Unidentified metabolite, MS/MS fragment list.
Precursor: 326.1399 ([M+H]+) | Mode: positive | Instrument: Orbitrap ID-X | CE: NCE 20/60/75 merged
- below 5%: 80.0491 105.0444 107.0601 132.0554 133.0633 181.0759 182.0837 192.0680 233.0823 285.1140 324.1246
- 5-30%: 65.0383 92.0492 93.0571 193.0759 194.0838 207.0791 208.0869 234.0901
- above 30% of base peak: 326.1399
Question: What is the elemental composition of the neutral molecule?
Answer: C20H15N5
Question: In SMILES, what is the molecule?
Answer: c1ccc2[nH]c(Nc3cccc(-c4nc5ccccc5[nH]4)c3)nc2c1
